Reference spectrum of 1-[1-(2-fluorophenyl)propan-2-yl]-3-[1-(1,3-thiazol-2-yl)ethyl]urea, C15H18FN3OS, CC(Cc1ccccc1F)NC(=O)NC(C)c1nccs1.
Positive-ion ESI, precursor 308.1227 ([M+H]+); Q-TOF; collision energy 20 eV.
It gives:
155.028[0.10] [C6H7N2OS+]
154.103[0.09] [C9H13FN+]
137.075[0.03] [C9H10F+]
129.049[1.00]
112.022[0.76]
CCS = 165.1
